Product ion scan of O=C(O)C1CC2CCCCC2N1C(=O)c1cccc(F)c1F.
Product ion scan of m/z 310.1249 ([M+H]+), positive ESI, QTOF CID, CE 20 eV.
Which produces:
m/z 264.121 (100)[C15H16F2NO+] m/z 141.015 (20)[C7H3F2O+] m/z 310.126 (19)[C16H18F2NO3+] m/z 158.042 (9)[C7H6F2NO+]
m/z 107.087 (4) m/z 135.082 (4) m/z 124.113 (2)[C8H14N+]
